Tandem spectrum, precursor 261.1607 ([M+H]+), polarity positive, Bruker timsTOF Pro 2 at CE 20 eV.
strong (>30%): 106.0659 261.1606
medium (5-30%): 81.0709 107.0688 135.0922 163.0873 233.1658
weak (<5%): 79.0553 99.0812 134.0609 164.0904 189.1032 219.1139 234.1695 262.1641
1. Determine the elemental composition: C15H20N2O2
2. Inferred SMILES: CC1CC(N2CC(=O)Nc3ccccc3C2)CCO1
3. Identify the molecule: rac-4-[(2R,4R)-2-methyloxan-4-yl]-2,3,4,5-tetrahydro-1H-1,4-benzodiazepin-2-one
